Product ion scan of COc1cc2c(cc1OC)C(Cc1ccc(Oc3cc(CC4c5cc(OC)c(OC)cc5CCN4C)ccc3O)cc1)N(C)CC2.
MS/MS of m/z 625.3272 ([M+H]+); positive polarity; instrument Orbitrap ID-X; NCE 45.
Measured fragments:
151.075 <0.074>, 165.091 <0.118>, 174.068 <0.037>, 189.091 <0.253>, 192.103 <0.039>, 204.102 <0.047>, 206.118 <1.000>, 213.092 <0.038>, 266.131 <0.064>
